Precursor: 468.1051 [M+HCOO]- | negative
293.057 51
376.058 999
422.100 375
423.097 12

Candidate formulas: C16H20F3N3O5S (-1.6 ppm), C16H18ClN7O5 (+2.6 ppm), C24H16F3NO3 (-3.1 ppm), C12H24Cl2FN5O6 (-4.4 ppm); 212 CHNOPSFCl formulas within 10 ppm
Formula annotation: C16H20F3N3O5S
Peak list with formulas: 422.100 C16H19F3N3O5S-, 376.058 C14H13F3N3O4S-
Neutral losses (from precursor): CH2O2 (formic acid from the adduct) to 422.100
Proposed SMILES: CCOC(=O)NCC(=O)N1CCN(S(=O)(=O)c2cccc(C(F)(F)F)c2)CC1
Which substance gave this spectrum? ethyl N-(2-oxo-2-{4-[3-(trifluoromethyl)benzenesulfonyl]piperazin-1-yl}ethyl)carbamate
Instrument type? Bruker timsTOF Pro 2
Energy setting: 20 eV
Collision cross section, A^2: 196.2
